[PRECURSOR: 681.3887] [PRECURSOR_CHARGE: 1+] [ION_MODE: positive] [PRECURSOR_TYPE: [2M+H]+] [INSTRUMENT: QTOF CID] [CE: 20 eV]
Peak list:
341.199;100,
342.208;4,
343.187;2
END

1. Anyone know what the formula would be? C19H24N4O2
2. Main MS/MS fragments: 341.199 C19H25N4O2+
